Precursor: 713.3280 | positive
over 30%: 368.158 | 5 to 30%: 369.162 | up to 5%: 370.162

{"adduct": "[2M+Na]+", "neutral_mass": "345.1689", "formula": "C18H23N3O4", "instrument": "Bruker timsTOF Pro 2", "collision_energy": "20 eV", "ccs": "256.9"}
